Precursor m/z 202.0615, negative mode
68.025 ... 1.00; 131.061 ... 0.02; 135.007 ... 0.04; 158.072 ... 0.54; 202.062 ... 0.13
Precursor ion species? [M-H]-
What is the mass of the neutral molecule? 203.0695
Candidate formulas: C7H13ClF3N (-0.4 ppm), C5H10ClN7 (+0.8 ppm), C5H9F4N3O (+3.0 ppm), C10H9N3O2 (-3.4 ppm)
Based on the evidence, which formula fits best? C10H9N3O2
Any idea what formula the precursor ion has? C10H8N3O2-
MS2 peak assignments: 158.072 C9H8N3-, 68.025 C2H2N3-
What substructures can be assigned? carboxylic acid, benzene ring
Report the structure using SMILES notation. O=C(O)c1cccc(Cn2cncn2)c1
Which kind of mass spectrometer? Orbitrap ID-X
Which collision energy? merged NCE 20/30/60
